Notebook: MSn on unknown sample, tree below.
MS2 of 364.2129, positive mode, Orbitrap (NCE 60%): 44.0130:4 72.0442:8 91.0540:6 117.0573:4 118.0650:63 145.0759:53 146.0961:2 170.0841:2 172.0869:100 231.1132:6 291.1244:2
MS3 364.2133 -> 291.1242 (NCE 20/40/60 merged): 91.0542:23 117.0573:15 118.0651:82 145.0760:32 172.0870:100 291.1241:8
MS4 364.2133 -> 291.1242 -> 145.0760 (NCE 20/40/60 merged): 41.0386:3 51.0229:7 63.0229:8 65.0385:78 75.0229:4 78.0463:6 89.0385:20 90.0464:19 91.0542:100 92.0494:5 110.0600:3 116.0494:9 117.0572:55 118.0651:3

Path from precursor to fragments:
C21H26N5O+ -(C4H11N)-> C17H15N4O+ -(C8H6N2O)-> C9H9N2+
ADDUCT	[M+H]+
FORMULA	C21H25N5O
SMILES	CCN(CC)C(=O)c1ccc(NCc2ccc(-n3cncn3)c(C)c2)cc1
